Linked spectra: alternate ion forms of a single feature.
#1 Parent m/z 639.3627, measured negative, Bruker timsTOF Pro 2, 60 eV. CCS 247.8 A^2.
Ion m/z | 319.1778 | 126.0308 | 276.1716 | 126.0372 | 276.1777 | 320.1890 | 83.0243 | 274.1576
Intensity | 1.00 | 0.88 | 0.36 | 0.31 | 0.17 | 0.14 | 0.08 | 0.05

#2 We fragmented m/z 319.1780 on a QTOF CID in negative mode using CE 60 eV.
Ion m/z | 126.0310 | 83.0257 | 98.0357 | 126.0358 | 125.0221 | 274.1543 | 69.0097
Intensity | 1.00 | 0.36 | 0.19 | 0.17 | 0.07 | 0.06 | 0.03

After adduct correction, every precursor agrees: 320.1850 from 639.3627 as [2M-H]-, 320.1853 from 319.1780 as [M-H]-.
1. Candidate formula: C16H24N4O3
2. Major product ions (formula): from the [2M-H]- precursor, 319.1778 C16H23N4O3-, 276.1716 C15H22N3O2-, 274.1576 C15H20N3O2-, 126.0308 C4H4N3O2-, 83.0243 C3H3N2O-
3. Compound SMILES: C1CCC(C(NC(=O)c2[nH]c(=O)[nH]c(=O)c2N)C2CCCC2)C1
4. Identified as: 5-amino-N-(dicyclopentylmethyl)-2,6-dioxo-1,2,3,6-tetrahydropyrimidine-4-carboxamide
